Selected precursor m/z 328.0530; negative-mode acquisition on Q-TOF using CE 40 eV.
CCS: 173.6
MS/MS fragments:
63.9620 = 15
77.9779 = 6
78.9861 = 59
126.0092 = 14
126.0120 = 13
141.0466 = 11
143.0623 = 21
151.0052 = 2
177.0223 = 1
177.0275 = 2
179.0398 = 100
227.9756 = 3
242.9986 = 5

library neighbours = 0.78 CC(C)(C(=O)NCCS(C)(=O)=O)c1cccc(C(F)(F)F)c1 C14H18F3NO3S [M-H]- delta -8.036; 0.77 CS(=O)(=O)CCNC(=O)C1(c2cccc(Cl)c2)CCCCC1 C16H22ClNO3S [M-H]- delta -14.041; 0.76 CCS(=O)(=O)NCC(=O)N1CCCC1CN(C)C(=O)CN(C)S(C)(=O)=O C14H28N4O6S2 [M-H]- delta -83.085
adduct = [M-H]-
formula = C13H16ClN3O3S
rdbe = 7
smiles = CC(C)NC(=O)CS(=O)(=O)Cc1cn2cc(Cl)ccc2n1
